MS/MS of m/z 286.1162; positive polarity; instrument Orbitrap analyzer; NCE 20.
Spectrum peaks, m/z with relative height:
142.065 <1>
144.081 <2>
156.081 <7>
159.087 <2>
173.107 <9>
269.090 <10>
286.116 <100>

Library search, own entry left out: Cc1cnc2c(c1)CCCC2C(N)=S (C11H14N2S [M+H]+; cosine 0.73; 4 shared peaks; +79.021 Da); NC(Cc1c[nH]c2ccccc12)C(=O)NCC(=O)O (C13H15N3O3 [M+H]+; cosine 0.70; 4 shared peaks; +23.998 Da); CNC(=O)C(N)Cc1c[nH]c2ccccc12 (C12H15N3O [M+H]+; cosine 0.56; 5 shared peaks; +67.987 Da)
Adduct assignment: [M+H]+
Mass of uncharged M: 285.1089
Formulas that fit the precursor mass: C13H14F3N3O (+0.1 ppm), C8H20N3O6P (-0.2 ppm), C11H11N9O (+0.9 ppm), C8H12FN9O2 (-3.1 ppm), C16H13F2N3 (+4.1 ppm); 15 CHNOPSFCl formulas within 5 ppm
What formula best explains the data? C13H14F3N3O
Top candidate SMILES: N1(C(=O)C(F)(F)F)CC2CC(C1)c1cc(N)c(N)cc12
